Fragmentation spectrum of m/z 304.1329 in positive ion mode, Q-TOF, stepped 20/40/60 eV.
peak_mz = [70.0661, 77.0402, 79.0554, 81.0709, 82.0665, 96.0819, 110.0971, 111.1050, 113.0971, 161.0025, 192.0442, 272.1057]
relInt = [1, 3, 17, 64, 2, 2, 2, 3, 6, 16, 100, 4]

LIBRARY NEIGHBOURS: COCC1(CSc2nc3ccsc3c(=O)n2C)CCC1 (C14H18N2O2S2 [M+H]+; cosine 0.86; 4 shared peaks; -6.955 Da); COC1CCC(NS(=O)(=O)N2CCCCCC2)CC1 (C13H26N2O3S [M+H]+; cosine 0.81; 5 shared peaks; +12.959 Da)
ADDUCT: [M+H]+
CANDIDATE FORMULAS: C12H21N3O4S (+1.1 ppm), C9H22FN3O5S (-2.6 ppm), C8H20F2N5O3P (-5.1 ppm), C14H22ClNO4 (+6.2 ppm); 40 CHNOPSFCl formulas within 10 ppm
FORMULA: C12H21N3O4S
SMILES: C1CC(N(C)S(=O)(=O)c2c(N)noc2C)CCC1OC
